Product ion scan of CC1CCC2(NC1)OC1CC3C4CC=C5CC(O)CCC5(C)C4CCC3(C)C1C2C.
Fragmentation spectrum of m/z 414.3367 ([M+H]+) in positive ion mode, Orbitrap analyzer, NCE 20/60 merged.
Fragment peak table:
414.3370   999, 157.1012   550, 70.0649   481, 159.1169   348, 119.0852   321, 147.1168   279, 253.1957   278, 133.1012   241, 121.1010   228, 107.0854   221, 109.1010   208, 145.1012   207, 126.1276   150, 81.0697   142, 124.1119   141, 93.0697   140
